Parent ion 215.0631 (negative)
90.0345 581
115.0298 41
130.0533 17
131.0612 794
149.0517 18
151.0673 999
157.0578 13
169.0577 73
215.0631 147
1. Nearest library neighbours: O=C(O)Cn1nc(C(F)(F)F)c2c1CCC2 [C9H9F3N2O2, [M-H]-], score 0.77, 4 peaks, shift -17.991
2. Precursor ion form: [M-H]-
3. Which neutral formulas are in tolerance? C4H11ClF2N6 (+0.9 ppm), C12H9FN2O (+2.2 ppm), C9H10F2N2O2 (-3.0 ppm); 4 CHNOPSFCl formulas within 5 ppm
4. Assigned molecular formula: C9H10F2N2O2
5. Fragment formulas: 169.0577 C8H7F2N2-, 151.0673 C8H8FN2-, 131.0612 C8H7N2-, 115.0298 C7H3N2-, 90.0345 C6H4N-
6. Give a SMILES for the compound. O=C(O)Cn1nc(C(F)F)c2c1CCC2
7. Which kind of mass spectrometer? Orbitrap ID-X
8. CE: stepped or merged NCE 15/20/30/60
